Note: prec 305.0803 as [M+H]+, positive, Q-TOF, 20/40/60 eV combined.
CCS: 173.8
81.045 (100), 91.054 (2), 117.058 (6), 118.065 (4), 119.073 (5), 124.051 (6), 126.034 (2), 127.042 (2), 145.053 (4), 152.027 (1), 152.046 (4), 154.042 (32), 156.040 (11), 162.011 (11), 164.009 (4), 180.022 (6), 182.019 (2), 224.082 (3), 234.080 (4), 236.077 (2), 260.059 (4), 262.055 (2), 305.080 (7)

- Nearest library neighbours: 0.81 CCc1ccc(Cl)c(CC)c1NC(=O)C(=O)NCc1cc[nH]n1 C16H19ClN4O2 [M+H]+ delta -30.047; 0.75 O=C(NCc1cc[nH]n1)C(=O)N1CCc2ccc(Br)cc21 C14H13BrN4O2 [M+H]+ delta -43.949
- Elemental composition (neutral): C14H13ClN4O2
- Predicted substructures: amide, benzene ring, pyrazole, aryl chloride
- Resolved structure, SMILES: O=C(NCc1cc[nH]n1)C(=O)N1CCc2c(Cl)cccc21
